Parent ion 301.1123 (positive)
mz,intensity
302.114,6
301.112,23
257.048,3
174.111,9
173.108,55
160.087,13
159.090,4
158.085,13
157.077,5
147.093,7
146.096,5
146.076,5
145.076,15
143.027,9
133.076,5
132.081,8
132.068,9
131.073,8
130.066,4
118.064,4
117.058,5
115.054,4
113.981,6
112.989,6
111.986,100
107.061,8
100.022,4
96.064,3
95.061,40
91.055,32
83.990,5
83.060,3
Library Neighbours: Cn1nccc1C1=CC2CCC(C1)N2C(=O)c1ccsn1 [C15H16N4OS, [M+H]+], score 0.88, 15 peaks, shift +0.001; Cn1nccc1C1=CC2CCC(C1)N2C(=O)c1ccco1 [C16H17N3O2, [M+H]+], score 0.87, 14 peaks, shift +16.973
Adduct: [M+H]+
Neutral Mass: 300.1045
Formula: C15H16N4OS
Fragments: 173.108 C11H13N2+, 160.087 C9H10N3+, 158.085 C10H10N2+, 145.076 C9H9N2+, 132.081 C9H10N+, 132.068 C8H8N2+, 111.986 C4H2NOS+, 91.055 C7H7+
Smiles: c1nc(C(=O)N2C3C=C(c4ccnn4C)CC2CC3)cs1
Instrument: Bruker timsTOF Pro 2
Collision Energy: 40 eV
Ccs: 172.1
